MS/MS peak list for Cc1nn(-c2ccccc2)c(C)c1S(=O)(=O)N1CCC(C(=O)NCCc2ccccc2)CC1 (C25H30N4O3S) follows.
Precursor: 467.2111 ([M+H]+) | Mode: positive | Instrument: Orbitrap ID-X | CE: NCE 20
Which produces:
mass_to_charge=467.2104 | abundance=55
mass_to_charge=346.1215 | abundance=16
mass_to_charge=318.1275 | abundance=12
mass_to_charge=295.1113 | abundance=100
mass_to_charge=235.0540 | abundance=9
mass_to_charge=215.1542 | abundance=13
mass_to_charge=173.1074 | abundance=53
mass_to_charge=105.0697 | abundance=12
